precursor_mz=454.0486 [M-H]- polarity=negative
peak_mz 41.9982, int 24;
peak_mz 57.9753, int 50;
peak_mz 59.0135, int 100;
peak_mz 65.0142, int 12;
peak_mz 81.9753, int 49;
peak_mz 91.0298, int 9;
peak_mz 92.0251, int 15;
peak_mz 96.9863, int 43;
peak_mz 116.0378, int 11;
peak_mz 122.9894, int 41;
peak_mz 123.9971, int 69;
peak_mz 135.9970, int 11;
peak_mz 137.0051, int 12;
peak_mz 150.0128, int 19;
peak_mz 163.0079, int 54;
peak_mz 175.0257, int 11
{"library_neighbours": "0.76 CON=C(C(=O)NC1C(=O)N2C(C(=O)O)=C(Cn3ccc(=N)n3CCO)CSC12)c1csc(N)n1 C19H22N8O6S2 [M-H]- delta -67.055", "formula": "C16H17N5O7S2", "fragments": "163.0079 C6H3N4S-; 123.9971 C4H2N3S-; 59.0135 C2H3O2-", "class": "Beta lactams", "np_class": "Amino acids and Peptides / β-lactams / Cephalosporins", "smiles": "CON=C(C(=O)NC1C(=O)N2C(C(=O)O)=C(COC(C)=O)CSC12)c1csc(N)n1", "name": "cefotaxime", "reported_from": "Melodinus khasianus, Melodinus cochinchinensis", "instrument": "Orbitrap ID-X", "collision_energy": "60% (normalized)"}
